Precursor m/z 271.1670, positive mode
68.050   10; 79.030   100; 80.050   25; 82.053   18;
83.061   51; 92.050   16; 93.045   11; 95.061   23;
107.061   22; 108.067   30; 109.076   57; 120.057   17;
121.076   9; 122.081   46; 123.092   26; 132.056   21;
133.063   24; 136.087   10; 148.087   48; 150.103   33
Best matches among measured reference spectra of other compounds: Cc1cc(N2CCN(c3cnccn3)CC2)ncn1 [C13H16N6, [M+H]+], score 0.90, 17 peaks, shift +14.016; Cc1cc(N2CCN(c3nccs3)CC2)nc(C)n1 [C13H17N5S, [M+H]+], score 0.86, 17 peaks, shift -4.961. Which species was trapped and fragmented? [M+H]+. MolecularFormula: C14H18N6. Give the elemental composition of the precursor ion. C14H19N6+. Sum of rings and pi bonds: 9. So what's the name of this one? 2,4-dimethyl-6-[4-(pyrazin-2-yl)piperazin-1-yl]pyrimidine. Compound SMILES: Cc1cc(N2CCN(c3cnccn3)CC2)nc(C)n1. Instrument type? Bruker timsTOF Pro 2. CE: 60 eV. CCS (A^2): 168.4.
